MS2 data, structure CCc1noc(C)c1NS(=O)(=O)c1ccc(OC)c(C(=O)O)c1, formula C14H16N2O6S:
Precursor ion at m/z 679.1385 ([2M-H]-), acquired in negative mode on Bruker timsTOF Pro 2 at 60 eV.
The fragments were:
#m/z|Relative intensity|Ion
107.049|94|C7H7O-
153.001|65|C7H5O2S-
171.005|78|
171.011|100|C7H7O3S-
CCS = 246.7
